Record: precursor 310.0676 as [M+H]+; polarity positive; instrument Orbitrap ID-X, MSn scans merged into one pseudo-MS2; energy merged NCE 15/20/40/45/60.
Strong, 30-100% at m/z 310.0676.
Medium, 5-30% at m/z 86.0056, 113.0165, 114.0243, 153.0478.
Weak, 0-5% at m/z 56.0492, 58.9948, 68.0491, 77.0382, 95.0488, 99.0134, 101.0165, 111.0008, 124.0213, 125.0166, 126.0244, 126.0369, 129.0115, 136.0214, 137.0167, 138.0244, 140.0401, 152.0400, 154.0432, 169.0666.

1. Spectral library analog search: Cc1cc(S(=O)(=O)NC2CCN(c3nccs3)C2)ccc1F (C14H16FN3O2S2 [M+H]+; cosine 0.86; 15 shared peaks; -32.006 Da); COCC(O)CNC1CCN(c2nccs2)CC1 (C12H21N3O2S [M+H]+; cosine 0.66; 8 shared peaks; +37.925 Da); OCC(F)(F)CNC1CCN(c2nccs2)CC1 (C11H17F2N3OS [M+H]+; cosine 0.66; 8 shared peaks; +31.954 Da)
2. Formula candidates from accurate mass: C13H15N3O2S2 (-0.8 ppm), C9H12FN3O8 (-1.7 ppm), C8H16ClN7S2 (+2.0 ppm), C21H11NS (-2.9 ppm), C9H18ClF2NO4S (-3.2 ppm); 36 CHNOPSFCl formulas within 5 ppm
3. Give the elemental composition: C13H15N3O2S2
4. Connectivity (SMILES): O=S(=O)(NC1CCN(c2nccs2)C1)c1ccccc1
